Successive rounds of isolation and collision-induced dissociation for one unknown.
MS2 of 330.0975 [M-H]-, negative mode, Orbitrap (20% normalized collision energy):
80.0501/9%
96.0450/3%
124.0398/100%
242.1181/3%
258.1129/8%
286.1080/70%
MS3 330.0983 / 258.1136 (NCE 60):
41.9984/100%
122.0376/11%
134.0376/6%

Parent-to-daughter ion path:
C17H16NO6-, minus C2O3 gives C15H16NO3-
{"formula": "C17H17NO6", "smiles": "N(C(=O)c1cc(C)c(C(=O)O)o1)C1COc2c(cccc2OC)C1"}
